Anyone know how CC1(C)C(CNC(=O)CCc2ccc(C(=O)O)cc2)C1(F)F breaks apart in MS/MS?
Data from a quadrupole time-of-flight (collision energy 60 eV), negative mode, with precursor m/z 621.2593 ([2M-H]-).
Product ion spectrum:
122.0615  11 [C7H8NO-]; 134.0617  11 [C8H8NO-]; 135.0693  14 [C8H9NO-]; 148.0772  96 [C9H10NO-]; 199.1133  14 [C14H15O-]; 226.1233  54 [C15H16NO-]; 260.1294  8 [C15H18NO3-]; 310.1259  100 [C16H18F2NO3-]
